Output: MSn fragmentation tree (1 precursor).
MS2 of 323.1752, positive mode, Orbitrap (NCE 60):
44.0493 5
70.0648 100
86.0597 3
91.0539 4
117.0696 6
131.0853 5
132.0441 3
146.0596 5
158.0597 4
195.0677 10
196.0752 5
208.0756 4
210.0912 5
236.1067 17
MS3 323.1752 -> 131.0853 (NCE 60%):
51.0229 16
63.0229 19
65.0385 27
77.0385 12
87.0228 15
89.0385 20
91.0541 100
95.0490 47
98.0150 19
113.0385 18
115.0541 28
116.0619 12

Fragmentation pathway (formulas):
C20H23N2O2+ -(C10H12N2O2)-> C10H11+
Q: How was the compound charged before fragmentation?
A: [M+H]+
Q: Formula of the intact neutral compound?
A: C20H22N2O2
Q: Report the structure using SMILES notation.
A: C=CC12CN(C)C3C4COC(CC41)C1(C(=O)Nc4ccccc41)C32
Q: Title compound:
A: Gelsemine
